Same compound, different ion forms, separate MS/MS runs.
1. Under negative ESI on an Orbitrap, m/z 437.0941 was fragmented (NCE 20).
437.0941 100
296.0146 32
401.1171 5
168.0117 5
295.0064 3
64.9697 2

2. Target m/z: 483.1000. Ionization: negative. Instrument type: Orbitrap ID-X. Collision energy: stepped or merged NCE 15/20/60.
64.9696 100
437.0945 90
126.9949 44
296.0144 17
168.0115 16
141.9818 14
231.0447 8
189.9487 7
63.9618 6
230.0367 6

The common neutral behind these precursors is 438.1014 from 437.0941 as [M-H]-, 438.1018 from 483.1000 as [M+HCOO]-.
FORMULA: C20H23ClN2O5S
FRAGMENTS: from the [M-H]- precursor, 401.1171 C20H21N2O5S-, 296.0146 C13H11ClNO3S-, 168.0117 C7H6NO2S-
SMILES: O=C(COc1ccc(S(=O)(=O)NCc2ccccc2)cc1Cl)NCC1CCCO1
